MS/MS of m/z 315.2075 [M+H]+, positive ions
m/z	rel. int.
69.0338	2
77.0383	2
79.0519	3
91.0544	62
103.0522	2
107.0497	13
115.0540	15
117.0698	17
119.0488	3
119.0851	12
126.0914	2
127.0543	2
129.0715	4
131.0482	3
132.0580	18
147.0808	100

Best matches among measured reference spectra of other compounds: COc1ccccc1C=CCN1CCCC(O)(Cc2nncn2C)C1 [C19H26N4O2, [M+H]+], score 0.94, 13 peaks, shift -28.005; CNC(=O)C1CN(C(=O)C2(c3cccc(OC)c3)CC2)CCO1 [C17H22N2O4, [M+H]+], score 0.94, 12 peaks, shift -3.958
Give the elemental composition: C19H26N2O2
MS2 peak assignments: 147.0808 C10H11O+; 132.0580 C9H8O+; 117.0698 C9H9+; 115.0540 C9H7+; 91.0544 C7H7+
Diagnostic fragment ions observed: 91.0544 = benzyl/tropylium; 77.0383 = phenyl
Identify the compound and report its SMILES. C(=O)(C1CC1)N1CCCN(CC=Cc2ccccc2OC)CC1
MS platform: Bruker timsTOF Pro 2
Collision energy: 40 eV
Collision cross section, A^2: 170.7
